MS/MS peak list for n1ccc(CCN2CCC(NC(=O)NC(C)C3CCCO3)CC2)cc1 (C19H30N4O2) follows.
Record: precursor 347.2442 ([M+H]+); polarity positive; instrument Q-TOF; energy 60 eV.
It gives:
232.144:41 189.138:24 146.072:25 139.087:383 135.092:69 106.066:724 99.081:157 98.097:26 96.081:36 96.045:49 94.065:99 84.081:40 80.050:31 79.054:82 78.034:95 77.039:81 70.065:999
